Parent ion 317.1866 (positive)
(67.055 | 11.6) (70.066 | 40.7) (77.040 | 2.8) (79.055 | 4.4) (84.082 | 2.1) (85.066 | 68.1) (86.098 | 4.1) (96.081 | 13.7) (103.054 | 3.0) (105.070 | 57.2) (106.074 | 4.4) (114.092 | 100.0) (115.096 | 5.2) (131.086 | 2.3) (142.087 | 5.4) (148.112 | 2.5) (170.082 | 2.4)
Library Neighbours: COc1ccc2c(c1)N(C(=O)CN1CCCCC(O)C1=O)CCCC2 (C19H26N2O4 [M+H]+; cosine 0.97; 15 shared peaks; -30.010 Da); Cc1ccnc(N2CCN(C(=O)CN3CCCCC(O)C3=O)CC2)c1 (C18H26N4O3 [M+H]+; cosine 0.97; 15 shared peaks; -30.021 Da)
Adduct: [M+H]+
Neutral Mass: 316.1787
Formula: C18H24N2O3
Diagnostic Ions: 77.040 = phenyl
Name: 3-hydroxy-1-[2-oxo-2-(2,3,4,5-tetrahydro-1H-2-benzazepin-2-yl)ethyl]azepan-2-one
Smiles: O=C(CN1CCCCC(O)C1=O)N1CCCc2ccccc2C1
Instrument: Bruker timsTOF Pro 2
Collision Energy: 60 eV
Ccs: 171.7
